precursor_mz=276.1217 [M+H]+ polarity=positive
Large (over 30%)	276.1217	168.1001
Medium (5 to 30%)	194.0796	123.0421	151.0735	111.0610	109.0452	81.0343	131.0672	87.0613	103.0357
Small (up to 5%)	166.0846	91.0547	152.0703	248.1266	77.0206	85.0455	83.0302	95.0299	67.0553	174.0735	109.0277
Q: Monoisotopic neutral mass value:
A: 275.1133
Q: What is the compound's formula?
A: C13H16F3NO2
Q: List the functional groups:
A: amide, piperidine, furan, trifluoromethyl
Q: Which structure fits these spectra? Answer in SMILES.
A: O=C(Cc1ccoc1)N1CCC(CC(F)(F)F)CC1
Q: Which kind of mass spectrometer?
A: Bruker timsTOF Pro 2
Q: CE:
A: 20/40/60 eV combined
